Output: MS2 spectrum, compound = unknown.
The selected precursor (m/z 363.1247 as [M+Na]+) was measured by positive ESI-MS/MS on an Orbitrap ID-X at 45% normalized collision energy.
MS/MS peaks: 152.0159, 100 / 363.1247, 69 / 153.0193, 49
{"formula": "C18H20N4OS", "smiles": "CCC(C(=O)NCCc1csc(-n2cccn2)n1)c1ccccc1"}
